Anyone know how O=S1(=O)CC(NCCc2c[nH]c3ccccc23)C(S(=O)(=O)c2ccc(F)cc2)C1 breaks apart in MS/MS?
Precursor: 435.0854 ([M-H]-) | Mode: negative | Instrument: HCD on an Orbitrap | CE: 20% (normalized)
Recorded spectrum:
63.9616 22
78.9851 77
158.9908 999
159.0914 38
185.0060 73
185.1069 431
435.0827 31
